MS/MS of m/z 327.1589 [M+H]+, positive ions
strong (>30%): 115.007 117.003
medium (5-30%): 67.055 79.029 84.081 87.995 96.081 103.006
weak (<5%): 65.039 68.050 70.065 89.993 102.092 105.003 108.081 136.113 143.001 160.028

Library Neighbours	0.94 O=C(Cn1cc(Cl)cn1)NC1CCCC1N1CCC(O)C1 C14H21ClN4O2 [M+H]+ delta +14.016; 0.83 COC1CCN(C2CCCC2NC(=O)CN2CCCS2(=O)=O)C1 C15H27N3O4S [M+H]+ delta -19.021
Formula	C15H23ClN4O2
Precursor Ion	C15H24ClN4O2+
Diagnostic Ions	70.065 = pyrrolinium (proline/pyrrolidine immonium)
Rdbe	6
Smiles	COC1CCN(C2CCCC2NC(=O)Cn2cc(Cl)cn2)C1
Instrument	Bruker timsTOF Pro 2
Collision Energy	60 eV
Ccs	178.2
